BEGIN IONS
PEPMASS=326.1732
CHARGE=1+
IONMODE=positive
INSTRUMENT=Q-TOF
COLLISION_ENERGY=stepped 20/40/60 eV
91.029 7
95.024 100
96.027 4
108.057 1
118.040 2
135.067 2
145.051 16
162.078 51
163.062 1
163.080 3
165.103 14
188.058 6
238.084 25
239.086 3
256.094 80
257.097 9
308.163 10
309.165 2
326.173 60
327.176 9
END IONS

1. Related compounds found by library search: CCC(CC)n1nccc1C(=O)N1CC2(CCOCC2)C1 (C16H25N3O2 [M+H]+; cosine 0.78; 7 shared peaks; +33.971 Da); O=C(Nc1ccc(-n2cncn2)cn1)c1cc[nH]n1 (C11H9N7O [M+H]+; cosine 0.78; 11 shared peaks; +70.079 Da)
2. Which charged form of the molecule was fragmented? [M+H]+
3. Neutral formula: C16H19N7O
4. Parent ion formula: C16H20N7O+
5. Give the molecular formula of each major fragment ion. 256.094 C11H10N7O+, 162.078 C7H8N5+, 95.024 C4H3N2O+
6. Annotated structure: c1cnn(C(CC)CC)c1C(=O)Nc1ccc(-n2cncn2)cn1
